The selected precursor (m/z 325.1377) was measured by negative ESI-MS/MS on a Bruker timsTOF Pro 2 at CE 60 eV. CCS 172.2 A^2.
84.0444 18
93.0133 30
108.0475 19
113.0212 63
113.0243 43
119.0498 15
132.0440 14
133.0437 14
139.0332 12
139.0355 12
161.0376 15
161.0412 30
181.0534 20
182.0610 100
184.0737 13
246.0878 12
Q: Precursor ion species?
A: [M-H]-
Q: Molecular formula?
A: C16H20F2N2O3
Q: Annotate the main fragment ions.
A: 161.0412 C10H6FO-, 113.0212 C6H3F2-, 93.0133 C6H2F-
Q: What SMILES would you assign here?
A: NC(=O)CC1(O)CCCN(C(=O)CCc2cccc(F)c2F)C1
